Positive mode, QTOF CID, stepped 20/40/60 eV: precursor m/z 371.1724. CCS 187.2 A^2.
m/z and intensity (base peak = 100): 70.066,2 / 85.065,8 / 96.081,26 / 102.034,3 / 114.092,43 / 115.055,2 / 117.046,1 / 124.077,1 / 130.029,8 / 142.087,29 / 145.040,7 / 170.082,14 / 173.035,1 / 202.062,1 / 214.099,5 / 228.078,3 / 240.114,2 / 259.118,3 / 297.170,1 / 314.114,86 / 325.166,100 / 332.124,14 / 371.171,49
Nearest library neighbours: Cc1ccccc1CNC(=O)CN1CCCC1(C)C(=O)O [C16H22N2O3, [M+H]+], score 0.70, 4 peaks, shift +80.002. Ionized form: [M+H]+. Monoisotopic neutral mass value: 370.1641. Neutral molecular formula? C19H22N4O4. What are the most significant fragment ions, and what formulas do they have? 325.166 C18H21N4O2+, 314.114 C16H16N3O4+, 145.040 C8H5N2O+, 142.087 C7H12NO2+, 130.029 C8H4NO+, 114.092 C6H12NO+, 96.081 C6H10N+, 85.065 C5H9O+. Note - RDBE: 11. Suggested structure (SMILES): C1CCC(O)C(=O)N(Cc2nc(-c3cccc(C(=O)NCC=C)c3)no2)C1. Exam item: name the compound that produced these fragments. 3-{5-[(3-hydroxy-2-oxoazepan-1-yl)methyl]-1,2,4-oxadiazol-3-yl}-N-(prop-2-en-1-yl)benzamide.
